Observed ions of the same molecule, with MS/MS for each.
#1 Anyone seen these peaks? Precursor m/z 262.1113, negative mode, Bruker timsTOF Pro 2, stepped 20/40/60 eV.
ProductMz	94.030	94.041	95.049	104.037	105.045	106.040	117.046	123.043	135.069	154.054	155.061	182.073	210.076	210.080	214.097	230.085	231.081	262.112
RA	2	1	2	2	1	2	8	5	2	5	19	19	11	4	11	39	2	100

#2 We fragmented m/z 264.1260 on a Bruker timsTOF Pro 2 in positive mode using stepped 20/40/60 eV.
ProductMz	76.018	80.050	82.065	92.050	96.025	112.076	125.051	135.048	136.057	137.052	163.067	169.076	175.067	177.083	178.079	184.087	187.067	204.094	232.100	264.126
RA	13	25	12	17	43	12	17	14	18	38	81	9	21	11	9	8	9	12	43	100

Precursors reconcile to 263.1186 from 262.1113 as [M-H]-; 263.1187 from 264.1260 as [M+H]+.
Question: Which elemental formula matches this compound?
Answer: C12H14FN5O
Question: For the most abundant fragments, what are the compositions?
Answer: from the [M+H]+ precursor, 232.100 C11H11FN5+, 163.067 C9H8FN2+, 137.052 C7H6FN2+, 96.025 C5H3FN+, 80.050 C5H6N+
Question: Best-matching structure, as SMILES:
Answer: COC1CN(c2ncccc2F)CC1c1c[nH]nn1
